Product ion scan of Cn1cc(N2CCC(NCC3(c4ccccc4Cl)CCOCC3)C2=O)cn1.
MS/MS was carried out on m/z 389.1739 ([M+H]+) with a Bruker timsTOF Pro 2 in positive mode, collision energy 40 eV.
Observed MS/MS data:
Major, above 30% of base peak: [110.0721 [C5H8N3+] 125.0159 [C7H6Cl+] 164.0825 [C8H10N3O+]]
Moderate, 5-30%: [129.0699 [C10H9+] 163.0318 [C10H8Cl+] 165.0473 [C10H10Cl+] 181.1092 [C8H13N4O+] 252.1157 [C14H19ClNO+]]
